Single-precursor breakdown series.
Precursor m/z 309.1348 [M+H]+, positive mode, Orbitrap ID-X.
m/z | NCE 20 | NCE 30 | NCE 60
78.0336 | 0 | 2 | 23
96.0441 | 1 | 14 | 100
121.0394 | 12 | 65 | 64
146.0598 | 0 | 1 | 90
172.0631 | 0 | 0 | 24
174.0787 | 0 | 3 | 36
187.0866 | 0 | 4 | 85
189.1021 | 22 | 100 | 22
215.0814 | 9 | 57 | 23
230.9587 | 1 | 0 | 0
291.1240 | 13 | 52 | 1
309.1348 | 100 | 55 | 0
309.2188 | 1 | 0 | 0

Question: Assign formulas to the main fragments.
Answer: 291.1240 C17H15N4O+, 215.0814 C12H11N2O2+, 189.1021 C11H13N2O+, 187.0866 C11H11N2O+, 174.0787 C10H10N2O+, 172.0631 C10H8N2O+, 121.0394 C6H5N2O+, 78.0336 C5H4N+
Question: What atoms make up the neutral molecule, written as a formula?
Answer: C17H16N4O2
Question: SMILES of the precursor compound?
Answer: COc1ccc(-c2cc(C(=O)Nc3ccccn3)n(C)n2)cc1
Question: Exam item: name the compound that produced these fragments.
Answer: EiM08-38451
